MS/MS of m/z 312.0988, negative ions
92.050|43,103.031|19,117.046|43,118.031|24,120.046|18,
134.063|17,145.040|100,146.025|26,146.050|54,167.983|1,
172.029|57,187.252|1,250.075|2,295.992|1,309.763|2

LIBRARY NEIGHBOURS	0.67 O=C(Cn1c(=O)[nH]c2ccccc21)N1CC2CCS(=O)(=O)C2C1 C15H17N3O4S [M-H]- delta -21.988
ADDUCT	[M-H]-
CANDIDATE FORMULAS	C16H15N3O4 (-0.6 ppm), C10H24N3O2PS2 (+4.2 ppm), C14H20FN3S2 (-7.0 ppm); 47 CHNOPSFCl formulas within 10 ppm
FORMULA	C16H15N3O4
SMILES	CC(NC(=O)c1ccc(NC(=O)c2ccccn2)cc1)C(=O)O
NAME	2-{[4-(pyridine-2-amido)phenyl]formamido}propanoic acid
INSTRUMENT	Bruker timsTOF Pro 2
COLLISION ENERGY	60 eV
CCS	199.5
